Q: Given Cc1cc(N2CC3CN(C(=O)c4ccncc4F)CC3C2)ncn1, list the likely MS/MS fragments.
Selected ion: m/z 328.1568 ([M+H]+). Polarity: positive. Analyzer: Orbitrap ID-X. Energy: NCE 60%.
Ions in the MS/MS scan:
abundant, over 30%: 328.157 [C17H19FN5O+], 124.019 [C6H3FNO+]
less abundant, 5 to 30%: 174.103 [C10H12N3+], 162.103 [C9H12N3+], 160.087 [C9H10N3+], 136.087 [C7H10N3+], 122.071 [C6H8N3+], 96.024 [C5H3FN+], 95.060 [C5H7N2+], 44.049 [C2H6N+]
low abundance, up to 5%: 203.129 [C11H15N4+], 188.118 [C11H14N3+], 148.087 [C8H10N3+], 110.071 [C5H8N3+], 98.040 [C5H5FN+], 82.065 [C5H8N+], 67.054 [C5H7+]
